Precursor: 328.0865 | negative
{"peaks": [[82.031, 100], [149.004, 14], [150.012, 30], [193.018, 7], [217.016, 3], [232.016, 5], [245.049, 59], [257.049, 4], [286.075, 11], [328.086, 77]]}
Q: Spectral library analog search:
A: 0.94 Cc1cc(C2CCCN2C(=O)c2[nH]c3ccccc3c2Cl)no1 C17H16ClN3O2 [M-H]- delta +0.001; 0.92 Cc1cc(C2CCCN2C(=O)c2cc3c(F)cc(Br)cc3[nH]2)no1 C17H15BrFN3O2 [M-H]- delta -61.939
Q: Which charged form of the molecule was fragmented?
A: [M-H]-
Q: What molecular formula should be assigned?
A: C17H16ClN3O2
Q: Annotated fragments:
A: 245.049 C13H10ClN2O-, 150.012 C8H5ClN-, 82.031 C4H4NO-
Q: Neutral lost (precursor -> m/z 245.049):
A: C4H5NO
Q: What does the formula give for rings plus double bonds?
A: 11
Q: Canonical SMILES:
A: Cc1cc(C2CCCN2C(=O)c2cc3cc(Cl)ccc3[nH]2)no1
Q: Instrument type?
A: Bruker timsTOF Pro 2
Q: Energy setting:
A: stepped 20/40/60 eV
Q: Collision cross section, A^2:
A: 179.3
